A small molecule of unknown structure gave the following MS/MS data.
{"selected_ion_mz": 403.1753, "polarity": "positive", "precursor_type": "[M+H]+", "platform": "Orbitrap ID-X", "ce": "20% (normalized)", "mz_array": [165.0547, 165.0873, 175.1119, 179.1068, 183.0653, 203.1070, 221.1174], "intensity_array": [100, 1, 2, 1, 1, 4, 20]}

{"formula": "C22H26O7", "class": "Organoheterocyclic compounds / Azaphilones", "smiles": "O=C(OC1CC2=C(COC(CCC)=C2)C(=O)C1(C)O)c1c(C)cc(OC)cc1O"}
